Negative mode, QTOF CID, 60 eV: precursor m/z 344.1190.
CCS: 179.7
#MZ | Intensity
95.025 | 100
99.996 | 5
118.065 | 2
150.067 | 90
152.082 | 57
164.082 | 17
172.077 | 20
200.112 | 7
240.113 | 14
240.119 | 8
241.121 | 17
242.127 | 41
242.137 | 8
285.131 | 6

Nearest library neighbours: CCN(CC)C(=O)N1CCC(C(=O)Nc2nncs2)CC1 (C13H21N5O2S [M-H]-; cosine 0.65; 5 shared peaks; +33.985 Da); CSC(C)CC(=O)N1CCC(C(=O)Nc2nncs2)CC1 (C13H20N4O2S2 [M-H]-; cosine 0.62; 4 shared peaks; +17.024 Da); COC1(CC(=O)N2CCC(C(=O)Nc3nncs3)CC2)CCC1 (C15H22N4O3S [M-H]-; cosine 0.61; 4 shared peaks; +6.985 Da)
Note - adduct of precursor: [M-H]-
Possible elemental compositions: C14H13F2N9 (+0.2 ppm), C16H19N5O2S (+1.0 ppm), C13H23ClF3N3S (+2.7 ppm), C21H16FN3O (-4.2 ppm), C11H17F2N9S (-9.5 ppm); 65 CHNOPSFCl formulas within 10 ppm
MolecularFormula: C16H19N5O2S
What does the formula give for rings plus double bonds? 10
Elucidated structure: NC(=O)C(c1ccccc1)N1CCCC(C(=O)Nc2nncs2)C1
